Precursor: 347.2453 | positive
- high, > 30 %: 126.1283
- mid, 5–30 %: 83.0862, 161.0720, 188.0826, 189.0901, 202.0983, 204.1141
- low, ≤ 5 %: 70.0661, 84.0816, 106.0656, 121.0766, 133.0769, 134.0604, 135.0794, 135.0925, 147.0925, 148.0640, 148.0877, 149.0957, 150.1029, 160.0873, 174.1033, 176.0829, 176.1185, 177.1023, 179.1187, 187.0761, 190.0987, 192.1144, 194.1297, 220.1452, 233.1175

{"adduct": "[M+H]+", "formula": "C19H30N4O2", "groups": "amide; tertiary amine; pyridine; morpholine; pyrrolidine", "smiles": "Cc1nc(N2CCOCC2)ccc1NC(=O)C(C)N1C(C)CCC1C", "instrument": "Bruker timsTOF Pro 2", "collision_energy": "60 eV", "ccs": "193.1"}
